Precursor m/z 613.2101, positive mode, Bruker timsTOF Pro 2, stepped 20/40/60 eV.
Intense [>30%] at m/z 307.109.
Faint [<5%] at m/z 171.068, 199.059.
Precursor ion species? [2M+H]+. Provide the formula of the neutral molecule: C18H14N2O3. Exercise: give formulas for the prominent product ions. 307.109 C18H15N2O3+.
